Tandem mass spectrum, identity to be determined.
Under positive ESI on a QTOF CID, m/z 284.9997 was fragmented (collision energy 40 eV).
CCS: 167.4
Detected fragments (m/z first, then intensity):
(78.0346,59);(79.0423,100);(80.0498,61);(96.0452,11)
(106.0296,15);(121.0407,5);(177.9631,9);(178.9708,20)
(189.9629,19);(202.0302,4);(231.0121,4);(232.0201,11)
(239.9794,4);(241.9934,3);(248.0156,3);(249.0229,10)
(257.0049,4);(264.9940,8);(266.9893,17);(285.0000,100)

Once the [M+H]+ adduct is accounted for, M = 284.9997 - 1.0073 = 283.9924 Da.
Accurate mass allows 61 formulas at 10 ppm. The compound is C12H7Cl2FN2O (+1.7 ppm, 9 rings plus double bonds).
How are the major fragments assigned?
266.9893 C12H6Cl2FN2+, loss of water (H2O)
264.9940 C12H7Cl2N2O+, loss of hydrogen fluoride (FH)
249.0229 C12H7ClFN2O+, loss of hydrogen chloride (ClH)
232.0201 C12H6ClFN2+, loss of ClH2O
189.9629 C7H3Cl2FN+, loss of C5H5NO
177.9631 C6H3Cl2FN+, loss of C6H5NO
121.0407 C6H5N2O+, loss of C6H3Cl2F
106.0296 C6H4NO+, loss of C6H4Cl2FN
80.0498 C5H6N+, loss of C7H2Cl2FNO
Bond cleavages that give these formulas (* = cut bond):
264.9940 *c1cc(Cl)c(Cl)cc1NC(=O)c1cccnc1
177.9631 *Nc1cc(Cl)c(Cl)cc1F
121.0407 *NC(=O)c1cccnc1
106.0296 *C(=O)c1cccnc1
The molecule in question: N-(4,5-dichloro-2-fluorophenyl)pyridine-3-carboxamide (C12H7Cl2FN2O), SMILES O=C(Nc1cc(Cl)c(Cl)cc1F)c1cccnc1.
